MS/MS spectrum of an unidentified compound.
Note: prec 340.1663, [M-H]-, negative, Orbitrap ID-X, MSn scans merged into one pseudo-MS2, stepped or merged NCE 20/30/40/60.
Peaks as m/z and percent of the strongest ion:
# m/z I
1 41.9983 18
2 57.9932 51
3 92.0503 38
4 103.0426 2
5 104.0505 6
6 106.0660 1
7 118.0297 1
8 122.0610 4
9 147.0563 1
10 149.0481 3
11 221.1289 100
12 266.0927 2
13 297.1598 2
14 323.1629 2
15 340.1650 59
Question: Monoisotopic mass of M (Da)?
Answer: 341.1739
Question: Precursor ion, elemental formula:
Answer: C19H22N3O3-
Question: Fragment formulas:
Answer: 221.1289 C12H17N2O2-; 122.0610 C7H8NO-; 104.0505 C7H6N-; 92.0503 C6H6N-; 57.9932 CNO2-; 41.9983 CNO-
Question: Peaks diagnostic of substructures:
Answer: 41.9983 = cyanate
Question: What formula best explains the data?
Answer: C19H23N3O3
Question: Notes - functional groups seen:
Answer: amide; urea; benzene ring
Question: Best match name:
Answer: Nexturastat A
Question: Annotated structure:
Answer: CCCCN(Cc1ccc(C(=O)NO)cc1)C(=O)Nc1ccccc1
